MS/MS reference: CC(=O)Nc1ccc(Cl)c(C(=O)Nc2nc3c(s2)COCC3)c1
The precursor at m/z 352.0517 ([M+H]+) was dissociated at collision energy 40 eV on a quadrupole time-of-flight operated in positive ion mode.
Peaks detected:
99.0006:3,126.0117:7,126.9958:3,154.0063:5,154.9903:3,168.0219:27,196.0168:100,304.0314:2,334.0415:3
